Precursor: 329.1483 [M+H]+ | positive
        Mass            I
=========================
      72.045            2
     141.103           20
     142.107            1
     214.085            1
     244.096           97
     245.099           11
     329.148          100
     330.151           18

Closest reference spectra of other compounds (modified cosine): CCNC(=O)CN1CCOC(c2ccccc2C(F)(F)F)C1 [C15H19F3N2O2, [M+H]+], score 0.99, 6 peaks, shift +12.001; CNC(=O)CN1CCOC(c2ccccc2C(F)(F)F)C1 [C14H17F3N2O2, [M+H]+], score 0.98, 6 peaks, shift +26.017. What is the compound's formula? C16H19F3N2O2. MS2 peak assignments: 244.096 C12H13F3NO+; 141.103 C7H13N2O+. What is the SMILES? C=CCNC(=O)CN1CCOC(c2ccccc2C(F)(F)F)C1. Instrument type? Bruker timsTOF Pro 2. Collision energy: 20 eV. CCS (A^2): 174.4.
